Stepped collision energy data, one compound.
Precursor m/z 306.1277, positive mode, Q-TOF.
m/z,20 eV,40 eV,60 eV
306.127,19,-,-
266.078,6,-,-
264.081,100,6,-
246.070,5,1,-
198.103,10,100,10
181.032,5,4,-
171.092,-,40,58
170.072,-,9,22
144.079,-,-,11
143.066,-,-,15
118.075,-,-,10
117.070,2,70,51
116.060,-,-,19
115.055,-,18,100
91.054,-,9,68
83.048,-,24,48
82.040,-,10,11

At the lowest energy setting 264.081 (C12H14N3O2S+) is the base peak; at the highest, 115.055 (C9H7+) is.
What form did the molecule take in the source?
[M+H]+
Exercise: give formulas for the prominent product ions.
264.081 C12H14N3O2S+, 117.070 C9H9+, 115.055 C9H7+, 91.054 C7H7+, 82.040 C3H4N3+
State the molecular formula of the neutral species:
C15H19N3O2S
Connectivity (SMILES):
CC(C)n1nccc1NS(=O)(=O)c1ccc2c(c1)CCC2
